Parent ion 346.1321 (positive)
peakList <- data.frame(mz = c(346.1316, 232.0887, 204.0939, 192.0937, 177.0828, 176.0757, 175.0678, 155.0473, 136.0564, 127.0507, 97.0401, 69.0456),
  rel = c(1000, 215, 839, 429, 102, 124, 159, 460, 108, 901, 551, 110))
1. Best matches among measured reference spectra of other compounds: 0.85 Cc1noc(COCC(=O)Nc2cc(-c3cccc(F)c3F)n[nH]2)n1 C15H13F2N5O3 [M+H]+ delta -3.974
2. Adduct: [M+H]+
3. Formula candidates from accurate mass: C15H21ClFN3O3 (-2.1 ppm), C16H16FN5O3 (+3.2 ppm), C24H15N3 (-5.1 ppm), C13H26ClFNO4P (-6.9 ppm), C10H21ClFN5O5 (+9.6 ppm); 64 CHNOPSFCl formulas within 10 ppm
4. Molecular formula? C16H16FN5O3
5. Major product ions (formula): 204.0939 C11H11FN3+; 127.0507 C5H7N2O2+; 97.0401 C4H5N2O+
6. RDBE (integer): 11
7. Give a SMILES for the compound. Cc1ccc(F)c(-c2cc(NC(=O)COCc3nc(C)no3)[nH]n2)c1
8. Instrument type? Bruker timsTOF Pro 2
9. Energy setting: 20/40/60 eV combined
10. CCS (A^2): 181.1
